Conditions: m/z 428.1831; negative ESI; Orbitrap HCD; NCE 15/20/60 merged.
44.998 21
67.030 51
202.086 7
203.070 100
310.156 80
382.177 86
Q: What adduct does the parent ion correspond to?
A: [M+HCOO]-
Q: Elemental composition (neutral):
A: C21H25N3O4
Q: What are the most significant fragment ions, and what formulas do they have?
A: 382.177 C21H24N3O4-; 310.156 C18H20N3O2-; 203.070 C12H11O3-
Q: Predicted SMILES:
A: CCCc1cc(=O)oc2cc(OC(C)C(=O)NCCCn3ccnc3)ccc12
